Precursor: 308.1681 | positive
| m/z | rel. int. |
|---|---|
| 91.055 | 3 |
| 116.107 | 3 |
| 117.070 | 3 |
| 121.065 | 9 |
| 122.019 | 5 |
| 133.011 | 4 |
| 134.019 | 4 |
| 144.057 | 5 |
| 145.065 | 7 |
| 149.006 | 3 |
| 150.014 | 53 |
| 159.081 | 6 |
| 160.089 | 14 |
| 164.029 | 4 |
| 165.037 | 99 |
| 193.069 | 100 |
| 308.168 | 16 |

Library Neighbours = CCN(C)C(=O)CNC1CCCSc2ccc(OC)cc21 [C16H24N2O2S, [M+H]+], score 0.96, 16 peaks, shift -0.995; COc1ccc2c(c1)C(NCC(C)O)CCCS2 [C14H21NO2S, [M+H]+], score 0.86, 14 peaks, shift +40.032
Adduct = [M+H]+
Formula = C17H25NO2S
Fragments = 193.069 C11H13OS+; 165.037 C9H9OS+; 160.089 C11H12O+; 150.014 C8H6OS+; 121.065 C8H9O+
Smiles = c12ccc(OC)cc1C(NCC1(CCO)CC1)CCCS2
Instrument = Bruker timsTOF Pro 2
Collision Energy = stepped 20/40/60 eV
Ccs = 172.9
